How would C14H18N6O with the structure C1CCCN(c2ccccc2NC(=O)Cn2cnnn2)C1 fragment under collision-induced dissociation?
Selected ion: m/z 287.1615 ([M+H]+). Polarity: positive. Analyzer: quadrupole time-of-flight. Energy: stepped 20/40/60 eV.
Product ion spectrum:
high (above 30% of base peak): 242.1287, 175.1234 [C11H15N2+], 173.1078 [C11H13N2+], 132.0685 [C8H8N2+], 131.0610 [C8H7N2+], 119.0609 [C7H7N2+]
mid (5-30%): 244.1448, 202.1344, 185.1076 [C12H13N2+], 157.0765 [C10H9N2+], 145.0765 [C9H9N2+], 130.0655 [C9H8N+]
